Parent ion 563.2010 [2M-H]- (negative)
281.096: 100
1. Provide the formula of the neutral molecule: C13H18N2O3S
2. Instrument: Bruker timsTOF Pro 2
3. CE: 20 eV
4. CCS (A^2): 236.4
